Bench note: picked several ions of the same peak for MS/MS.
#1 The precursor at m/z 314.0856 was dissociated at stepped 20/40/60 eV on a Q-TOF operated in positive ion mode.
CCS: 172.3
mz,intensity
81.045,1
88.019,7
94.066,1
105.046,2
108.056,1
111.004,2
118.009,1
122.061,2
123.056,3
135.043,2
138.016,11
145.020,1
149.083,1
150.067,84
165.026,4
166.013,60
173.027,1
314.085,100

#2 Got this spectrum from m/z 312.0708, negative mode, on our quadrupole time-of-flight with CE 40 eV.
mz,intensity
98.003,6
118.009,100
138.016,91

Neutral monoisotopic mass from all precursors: 313.0783 from 314.0856 as [M+H]+, 313.0781 from 312.0708 as [M-H]-.
Formula: C15H9F2N5O
Fragments: from the [M+H]+ precursor, 138.016 C7H2F2N+
Smiles: Cn1[nH]cc2c(=NC(=O)c3c(F)cc(C#N)cc3F)ccnc1-2
